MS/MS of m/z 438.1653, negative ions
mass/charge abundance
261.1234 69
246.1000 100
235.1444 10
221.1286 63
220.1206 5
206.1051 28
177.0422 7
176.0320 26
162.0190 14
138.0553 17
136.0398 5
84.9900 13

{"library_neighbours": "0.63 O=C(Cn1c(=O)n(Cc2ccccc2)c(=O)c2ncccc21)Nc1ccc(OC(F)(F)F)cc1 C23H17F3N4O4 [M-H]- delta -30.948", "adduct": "[M-H]-", "neutral_mass": "439.1719", "candidate_formulas": "C21H24F3N3O4 (+1.6 ppm), C25H30NO2PS (-2.1 ppm), C26H27ClFNO2 (+2.6 ppm), C11H25F4N9O3S (-2.6 ppm), C15H26F5N3O6 (-3.6 ppm); 86 CHNOPSFCl formulas within 5 ppm", "formula": "C21H24F3N3O4", "fragments": "261.1234 C14H17N2O3-, 246.1000 C13H14N2O3-, 221.1286 C12H17N2O2-, 206.1051 C11H14N2O2-, 138.0553 C7H8NO2-", "smiles": "COc1cn(CC(=O)Nc2ccc(OC(F)(F)F)cc2)c(CN2CCCCC2)cc1=O", "instrument": "Orbitrap ID-X", "collision_energy": "45% (normalized)"}
